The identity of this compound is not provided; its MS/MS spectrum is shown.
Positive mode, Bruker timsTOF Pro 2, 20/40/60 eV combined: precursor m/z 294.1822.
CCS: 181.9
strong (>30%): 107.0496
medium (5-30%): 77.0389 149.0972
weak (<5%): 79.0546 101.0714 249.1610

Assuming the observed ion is [M+H]+, M is 294.1822 - 1.0073 = 293.1749 Da.
How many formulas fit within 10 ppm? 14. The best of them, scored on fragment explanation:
C15H23N3O3 +3.3 ppm, 100%
C13H25F2N3S +4.1 ppm, 92%
C13H20FN7 -5.1 ppm, 85%
C15H26ClF2N +9.3 ppm, 91%
Result: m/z 101.0714 explained (C4H9N2O+, C15H23N3O3); not explained (C13H25F2N3S).
Given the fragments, C15H23N3O3 is the most plausible formula (+3.3 ppm; RDBE 6).
Observed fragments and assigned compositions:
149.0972 C10H13O+, loss of C5H11N3O2
107.0496 C7H7O+, loss of C8H17N3O2; hydroxybenzyl
77.0389 C6H5+, loss of C9H19N3O3; phenyl
Answer: C15H23N3O3, CC(C)Oc1ccc(CNC(=O)CN(C)CC(N)=O)cc1
